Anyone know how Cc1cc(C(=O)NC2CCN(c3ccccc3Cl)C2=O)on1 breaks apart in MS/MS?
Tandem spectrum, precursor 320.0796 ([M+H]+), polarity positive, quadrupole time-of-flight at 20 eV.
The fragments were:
|mass/charge|Relative %|
|-----|-----|
|140.027|57|
|166.043|8|
|194.037|98|
|302.069|36|
|320.080|100|
CCS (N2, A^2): 171.8
